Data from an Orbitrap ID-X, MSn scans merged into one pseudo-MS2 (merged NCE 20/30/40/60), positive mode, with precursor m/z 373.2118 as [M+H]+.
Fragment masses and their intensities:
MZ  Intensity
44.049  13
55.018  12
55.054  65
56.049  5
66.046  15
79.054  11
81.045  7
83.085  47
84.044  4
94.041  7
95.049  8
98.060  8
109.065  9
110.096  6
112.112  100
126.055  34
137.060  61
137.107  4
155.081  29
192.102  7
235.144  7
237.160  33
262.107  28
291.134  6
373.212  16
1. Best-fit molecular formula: C21H28N2O4
2. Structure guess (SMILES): COc1ccc2c(c1)OCCN(C(=O)C1CC(=O)N(C3CCCCC3)C1)C2
